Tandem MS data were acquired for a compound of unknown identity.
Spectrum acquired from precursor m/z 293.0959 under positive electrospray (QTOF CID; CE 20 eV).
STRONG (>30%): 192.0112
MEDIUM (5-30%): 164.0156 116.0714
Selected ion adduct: [M+H]+
Mass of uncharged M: 292.0882
Q: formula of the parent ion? C14H17N2O3S+
Identify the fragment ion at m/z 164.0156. C8H6NOS+
What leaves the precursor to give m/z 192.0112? C5H11NO
Which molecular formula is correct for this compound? C14H16N2O3S
In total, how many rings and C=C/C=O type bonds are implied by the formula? 8
Assigned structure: O=C(Cn1ccc2sccc2c1=O)NC1CCOCC1
